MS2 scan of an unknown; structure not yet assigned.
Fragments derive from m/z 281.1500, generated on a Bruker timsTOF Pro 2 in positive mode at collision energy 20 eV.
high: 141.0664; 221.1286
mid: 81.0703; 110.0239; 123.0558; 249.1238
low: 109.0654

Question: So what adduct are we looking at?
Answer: [M+H]+
Question: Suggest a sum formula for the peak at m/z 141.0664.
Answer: C6H9N2O2+
Question: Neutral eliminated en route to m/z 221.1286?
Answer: C2H4O2
Question: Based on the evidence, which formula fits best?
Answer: C14H20N2O4
Question: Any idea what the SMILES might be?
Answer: COC(=O)C1(N(C)C(=O)c2ncoc2C)CCCCC1
